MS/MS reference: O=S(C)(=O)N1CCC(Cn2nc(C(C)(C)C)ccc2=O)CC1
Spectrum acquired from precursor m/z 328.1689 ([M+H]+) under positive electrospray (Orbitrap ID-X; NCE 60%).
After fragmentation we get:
44.050	3	C2H6N+
55.042	2	C3H5N+
56.049	4	C3H6N+
57.070	7	C4H9+
68.049	4	C4H6N+
69.070	31	C5H9+
81.000	3	CH5O2S+
81.070	3	C6H9+
82.065	5	C5H8N+
96.081	27	C6H10N+
97.088	19	C6H11N+
98.096	64	C6H12N+
99.080	2
108.011	20	C2H6NO2S+
122.027	8	C3H8NO2S+
134.027	2	C4H8NO2S+
153.102	22	C8H13N2O+
165.102	5	C9H13N2O+
176.074	100	C7H14NO2S+
